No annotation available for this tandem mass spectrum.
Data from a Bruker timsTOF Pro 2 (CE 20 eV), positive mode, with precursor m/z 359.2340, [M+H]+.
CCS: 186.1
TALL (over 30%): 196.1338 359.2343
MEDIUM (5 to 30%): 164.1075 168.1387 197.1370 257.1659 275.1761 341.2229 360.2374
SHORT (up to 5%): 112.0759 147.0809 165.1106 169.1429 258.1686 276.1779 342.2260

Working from [M+H]+: M = 359.2340 - 1.0073 = 358.2267 Da.
Within 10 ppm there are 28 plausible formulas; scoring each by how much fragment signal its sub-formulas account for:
C18H31FN2O4 -0.2 ppm, 64%
C21H30N2O3 +3.0 ppm, 85%
C15H31N6O2P +5.9 ppm, 85%
C18H34N2O3S -6.4 ppm, 64%
C14H27FN8O2 +7.3 ppm, 84%
Coverage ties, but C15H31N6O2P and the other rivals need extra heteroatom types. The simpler C21H30N2O3 is right (+3.0 ppm; RDBE 8).
Which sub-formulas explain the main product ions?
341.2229 C21H29N2O2+, loss of water (H2O)
275.1761 C16H23N2O2+, loss of C5H8O
257.1659 C16H21N2O+, loss of C5H10O2
196.1338 C11H18NO2+, loss of C10H13NO
168.1387 C10H18NO+, loss of C11H13NO2
164.1075 C10H14NO+, loss of C11H17NO2
147.0809 C10H11O+, loss of C11H20N2O2
Substructure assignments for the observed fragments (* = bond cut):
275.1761 *N1CCCC(C(=O)NC2(c3cccc(OC)c3)CC2)C1
196.1338 *C(=O)C1CCCN(C(=O)C(C)(C)C)C1
168.1387 *C1CCCN(C(=O)C(C)(C)C)C1
164.1075 *NC1(c2cccc(OC)c2)CC1
Compound: 1-(2,2-dimethylpropanoyl)-N-[1-(3-methoxyphenyl)cyclopropyl]piperidine-3-carboxamide. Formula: C21H30N2O3. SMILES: COc1cccc(C2(NC(=O)C3CCCN(C(=O)C(C)(C)C)C3)CC2)c1.
